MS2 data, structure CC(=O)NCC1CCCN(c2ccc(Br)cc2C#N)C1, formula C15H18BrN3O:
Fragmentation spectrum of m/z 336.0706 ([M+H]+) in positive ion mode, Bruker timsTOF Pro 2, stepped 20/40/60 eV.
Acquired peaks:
336.071[100],294.060[34],277.034[50],222.987[54],208.971[19],
198.116[11],181.088[19],180.081[10],144.069[10],98.097[32],
81.070[8]
